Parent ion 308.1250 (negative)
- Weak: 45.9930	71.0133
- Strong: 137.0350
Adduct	[M-H]-
Neutral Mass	309.1325
Candidate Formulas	C12H21F2N3O2S (+0.1 ppm), C14H19N3O5 (-0.6 ppm), C9H19F4N3O4 (+3.6 ppm); 14 CHNOPSFCl formulas within 5 ppm
Formula	C14H19N3O5
Fragments	137.0350 C6H5N2O2-
Smiles	O=C(CCN1CC(O)CC1CO)Nc1ccccc1[N+](=O)[O-]
Instrument	Orbitrap ID-X
Collision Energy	NCE 30%
